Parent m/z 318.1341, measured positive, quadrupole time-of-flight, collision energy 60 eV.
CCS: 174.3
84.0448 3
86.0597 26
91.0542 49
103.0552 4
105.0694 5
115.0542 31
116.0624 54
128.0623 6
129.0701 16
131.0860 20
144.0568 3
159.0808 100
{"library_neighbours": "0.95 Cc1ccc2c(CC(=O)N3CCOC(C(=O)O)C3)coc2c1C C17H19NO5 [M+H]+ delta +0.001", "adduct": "[M+H]+", "candidate_formulas": "C13H15F4N5 (+1.5 ppm), C17H19NO5 (+1.6 ppm), C9H24ClN5O3S (-6.4 ppm), C17H20ClN3O (-8.4 ppm); 45 CHNOPSFCl formulas within 10 ppm", "formula": "C17H19NO5", "groups": "carboxylic acid, amide, benzene ring, morpholine, furan", "smiles": "Cc1cc2occ(CC(=O)N3CCOC(C(=O)O)C3)c2cc1C"}
